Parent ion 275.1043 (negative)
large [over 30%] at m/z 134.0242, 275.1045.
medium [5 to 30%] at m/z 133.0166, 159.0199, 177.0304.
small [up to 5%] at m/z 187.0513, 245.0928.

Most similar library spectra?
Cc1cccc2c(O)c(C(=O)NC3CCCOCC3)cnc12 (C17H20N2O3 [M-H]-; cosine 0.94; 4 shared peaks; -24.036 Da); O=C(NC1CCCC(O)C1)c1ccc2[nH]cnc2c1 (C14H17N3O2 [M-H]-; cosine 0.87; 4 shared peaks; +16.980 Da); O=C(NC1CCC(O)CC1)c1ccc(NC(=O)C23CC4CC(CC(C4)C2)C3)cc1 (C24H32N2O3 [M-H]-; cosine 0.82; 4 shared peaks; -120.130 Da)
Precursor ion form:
[M-H]-
Write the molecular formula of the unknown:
C14H16N2O4
Q: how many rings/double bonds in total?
8
Identify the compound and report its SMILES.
CC1(C)OCCC1NC(=O)c1ccc2oc(=O)[nH]c2c1
Instrument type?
Bruker timsTOF Pro 2
Energy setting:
40 eV
Collision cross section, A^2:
169.9
